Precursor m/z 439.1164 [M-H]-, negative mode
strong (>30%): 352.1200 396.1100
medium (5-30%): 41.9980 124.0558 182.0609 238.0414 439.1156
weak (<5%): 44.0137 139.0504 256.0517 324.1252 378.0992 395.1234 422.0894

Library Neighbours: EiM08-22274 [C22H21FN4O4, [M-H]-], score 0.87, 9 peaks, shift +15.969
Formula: C22H21ClN4O4
Instrument: Orbitrap ID-X
Collision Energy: NCE 20
